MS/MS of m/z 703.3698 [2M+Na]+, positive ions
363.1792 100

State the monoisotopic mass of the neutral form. 340.1899. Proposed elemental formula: C19H24N4O2. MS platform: Bruker timsTOF Pro 2. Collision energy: stepped 20/40/60 eV. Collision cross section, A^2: 286.4.
